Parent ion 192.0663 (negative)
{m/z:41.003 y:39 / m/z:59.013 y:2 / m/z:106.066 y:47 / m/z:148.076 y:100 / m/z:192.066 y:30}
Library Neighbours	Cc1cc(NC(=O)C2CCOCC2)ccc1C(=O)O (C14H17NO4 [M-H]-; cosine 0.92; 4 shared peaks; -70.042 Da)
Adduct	[M-H]-
Candidate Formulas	C8H13F2NS (-0.5 ppm), C10H11NO3 (-1.6 ppm), C5H12ClN5O (+2.8 ppm)
Formula	C10H11NO3
Smiles	CC(=O)N(C)c1ccc(C(=O)O)cc1
Instrument	Orbitrap ID-X
Collision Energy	NCE 20%
